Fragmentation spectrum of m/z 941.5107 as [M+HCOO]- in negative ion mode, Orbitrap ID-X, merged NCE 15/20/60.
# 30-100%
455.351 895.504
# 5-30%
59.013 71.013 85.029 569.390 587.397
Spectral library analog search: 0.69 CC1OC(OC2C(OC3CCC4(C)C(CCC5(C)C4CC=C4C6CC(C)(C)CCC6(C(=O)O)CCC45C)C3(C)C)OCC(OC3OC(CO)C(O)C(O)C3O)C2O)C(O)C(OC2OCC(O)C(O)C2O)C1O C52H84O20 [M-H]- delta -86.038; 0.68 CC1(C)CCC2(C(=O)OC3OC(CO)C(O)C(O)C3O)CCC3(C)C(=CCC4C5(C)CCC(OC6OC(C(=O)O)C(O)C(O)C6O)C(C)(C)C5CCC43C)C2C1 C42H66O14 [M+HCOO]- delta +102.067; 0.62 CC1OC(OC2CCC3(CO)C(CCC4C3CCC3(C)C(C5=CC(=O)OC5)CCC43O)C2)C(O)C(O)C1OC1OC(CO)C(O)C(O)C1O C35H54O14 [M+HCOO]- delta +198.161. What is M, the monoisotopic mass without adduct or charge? 896.5133. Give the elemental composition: C47H76O16. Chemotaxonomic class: Triterpenoids. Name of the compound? Hederacolchiside A1. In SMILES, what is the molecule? CC1OC(OC2C(OC3CCC4(C)C(CCC5(C)C4CC=C4C6CC(C)(C)CCC6(C(=O)O)CCC45C)C3(C)C)OCC(OC3OC(CO)C(O)C(O)C3O)C2O)C(O)C(O)C1O.
